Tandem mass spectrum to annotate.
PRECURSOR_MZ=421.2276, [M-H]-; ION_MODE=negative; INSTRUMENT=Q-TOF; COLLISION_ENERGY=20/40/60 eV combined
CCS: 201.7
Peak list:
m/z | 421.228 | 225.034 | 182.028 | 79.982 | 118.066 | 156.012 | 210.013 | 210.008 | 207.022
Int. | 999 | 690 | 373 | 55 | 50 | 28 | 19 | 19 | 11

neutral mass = 422.2352
fragments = 225.034 C9H9N2O3S-, 182.028 C8H8NO2S-, 118.066 C8H8N-, 79.982 H2NO2S-
formula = C21H34N4O3S
groups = tertiary amine, sulfonamide, urea, benzene ring
smiles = CC(NC(=O)N1CCCN(CC2CCCCC2)CC1)c1cccc(S(N)(=O)=O)c1
